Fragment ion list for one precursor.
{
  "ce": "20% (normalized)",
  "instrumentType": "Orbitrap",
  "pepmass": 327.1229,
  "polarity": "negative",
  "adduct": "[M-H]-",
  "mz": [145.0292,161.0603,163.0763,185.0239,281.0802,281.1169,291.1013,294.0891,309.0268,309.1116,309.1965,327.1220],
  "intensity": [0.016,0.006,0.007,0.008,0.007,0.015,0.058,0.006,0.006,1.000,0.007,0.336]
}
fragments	309.1116 C19H17O4-, 291.1013 C19H15O3-
neutral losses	H2O (water) to 309.1116, H4O2 (two waters) to 291.1013
formula	C19H20O5
rdbe	10
groups	ketone, phenol, alcohol, benzene ring
smiles	CC1CC(=O)C2=C(CCC3(O)C2C(=O)c2cccc(O)c2C3O)C1
name	Panglimycin C
